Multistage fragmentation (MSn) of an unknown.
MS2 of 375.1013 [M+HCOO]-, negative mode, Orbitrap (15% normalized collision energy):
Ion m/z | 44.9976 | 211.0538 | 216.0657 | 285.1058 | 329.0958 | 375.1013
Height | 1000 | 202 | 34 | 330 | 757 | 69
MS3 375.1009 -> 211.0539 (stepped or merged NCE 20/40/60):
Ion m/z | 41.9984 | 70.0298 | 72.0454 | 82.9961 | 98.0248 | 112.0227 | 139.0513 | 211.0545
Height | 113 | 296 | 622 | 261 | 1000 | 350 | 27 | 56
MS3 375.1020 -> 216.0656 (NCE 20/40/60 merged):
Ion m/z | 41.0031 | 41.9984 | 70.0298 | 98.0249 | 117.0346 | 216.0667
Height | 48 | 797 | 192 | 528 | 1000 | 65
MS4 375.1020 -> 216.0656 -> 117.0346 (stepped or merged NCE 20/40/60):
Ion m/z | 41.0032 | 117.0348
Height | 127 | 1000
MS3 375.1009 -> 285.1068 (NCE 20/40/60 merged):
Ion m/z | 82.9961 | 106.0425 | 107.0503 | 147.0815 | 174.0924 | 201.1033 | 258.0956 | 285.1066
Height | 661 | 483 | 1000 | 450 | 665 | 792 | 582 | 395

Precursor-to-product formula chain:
C18H19N2O5S- -(C9H8O3)-> C9H11N2O2S-
C18H19N2O5S- -(C6H9NO2S)-> C12H10NO3- -(C4H5NO2)-> C8H5O-
C18H19N2O5S- -(C2H2O4)-> C16H17N2OS-
Formula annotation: C17H18N2O3S. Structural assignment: C(C)(O)(CNC(=O)NCc1cccs1)c1cc2ccccc2o1.
